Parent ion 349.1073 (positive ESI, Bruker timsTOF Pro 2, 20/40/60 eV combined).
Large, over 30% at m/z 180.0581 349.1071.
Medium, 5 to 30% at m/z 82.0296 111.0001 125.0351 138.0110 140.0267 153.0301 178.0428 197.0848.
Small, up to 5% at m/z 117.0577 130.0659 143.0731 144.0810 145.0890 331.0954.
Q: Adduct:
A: [M+H]+
Q: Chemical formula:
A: C16H17ClN4O3
Q: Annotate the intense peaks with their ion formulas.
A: 197.0848 C10H14ClN2+; 180.0581 C10H11ClN+; 153.0301 C6H5N2O3+; 140.0267 C7H7ClN+; 138.0110 C7H5ClN+; 125.0351 C5H5N2O2+; 111.0001 C6H4Cl+; 82.0296 C4H4NO+
Q: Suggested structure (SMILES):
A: O=C(Cn1ccc(=O)[nH]c1=O)NC1CCN(c2cccc(Cl)c2)C1
